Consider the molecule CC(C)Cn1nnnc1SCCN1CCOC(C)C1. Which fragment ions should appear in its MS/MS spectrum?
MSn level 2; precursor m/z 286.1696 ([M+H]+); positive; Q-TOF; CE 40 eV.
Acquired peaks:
- intense, >30%: 114.0922 [C6H12NO+] / 128.1079 [C7H14NO+]
- moderate, 5-30%: 84.0818 [C5H10N+] / 98.0976 [C6H12N+]
- faint, <5%: 70.0660 [C4H8N+] / 82.0663 [C5H8N+] / 96.0818 [C6H10N+] / 99.0685 / 100.0764 [C5H10NO+] / 113.0842 [C4H9N4+] / 160.0804 [C7H14NOS+]
Ion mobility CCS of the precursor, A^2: 165.4
